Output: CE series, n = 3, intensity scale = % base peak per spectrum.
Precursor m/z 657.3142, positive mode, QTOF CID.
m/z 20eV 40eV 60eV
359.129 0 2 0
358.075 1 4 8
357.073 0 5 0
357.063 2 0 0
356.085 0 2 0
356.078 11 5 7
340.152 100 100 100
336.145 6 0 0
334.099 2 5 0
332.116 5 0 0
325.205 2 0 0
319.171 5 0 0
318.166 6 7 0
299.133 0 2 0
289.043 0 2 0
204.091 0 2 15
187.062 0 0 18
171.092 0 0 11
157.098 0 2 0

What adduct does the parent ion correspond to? [2M+Na]+. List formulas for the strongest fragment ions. 340.152 C18H23NNaO4+. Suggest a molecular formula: C18H23NO4. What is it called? 3-(1,3-dioxaindan-5-yl)-1-{8-oxa-2-azaspiro[4.5]decan-2-yl}propan-1-one. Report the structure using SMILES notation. O=C(CCc1ccc2c(c1)OCO2)N1CCC2(CCOCC2)C1.
